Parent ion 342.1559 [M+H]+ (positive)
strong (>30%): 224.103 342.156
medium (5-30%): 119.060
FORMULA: C17H19N5O3
SMILES: COC(=O)C(C)(Cn1cnc2ccccc21)NC(=O)Cn1cccn1
INSTRUMENT: Orbitrap ID-X
COLLISION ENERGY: 20% (normalized)
